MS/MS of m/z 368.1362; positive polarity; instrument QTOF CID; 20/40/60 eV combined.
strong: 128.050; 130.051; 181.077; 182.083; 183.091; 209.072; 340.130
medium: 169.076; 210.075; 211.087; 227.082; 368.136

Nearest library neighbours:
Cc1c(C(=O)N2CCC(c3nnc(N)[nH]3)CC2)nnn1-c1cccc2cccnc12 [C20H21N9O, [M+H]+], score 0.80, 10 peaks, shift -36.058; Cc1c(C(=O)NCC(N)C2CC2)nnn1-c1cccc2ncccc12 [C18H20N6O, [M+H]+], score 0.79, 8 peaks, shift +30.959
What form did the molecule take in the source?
[M+H]+
What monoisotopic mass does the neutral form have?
367.1281
Write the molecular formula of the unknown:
C18H17N5O4
For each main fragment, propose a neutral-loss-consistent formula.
130.051 C5H8NO3+, 128.050 C9H6N+
The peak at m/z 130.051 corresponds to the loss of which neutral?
C13H10N4O
Any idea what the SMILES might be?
Cc1c(C(=O)N2CCOC(C(=O)O)C2)nnn1-c1cccc2cccnc12
Compound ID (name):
4-[5-methyl-1-(quinolin-8-yl)-1H-1,2,3-triazole-4-carbonyl]morpholine-2-carboxylic acid
